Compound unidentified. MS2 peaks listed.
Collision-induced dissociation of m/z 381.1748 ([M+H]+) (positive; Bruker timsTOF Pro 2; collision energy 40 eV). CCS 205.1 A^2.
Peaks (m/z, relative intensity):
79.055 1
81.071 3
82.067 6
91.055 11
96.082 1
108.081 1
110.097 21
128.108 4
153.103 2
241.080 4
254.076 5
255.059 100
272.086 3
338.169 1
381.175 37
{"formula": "C21H24N4OS", "smiles": "Cc1nn(Cc2ccccc2)c2sc(C(=O)NC3CN4CCC3CC4)cc12"}
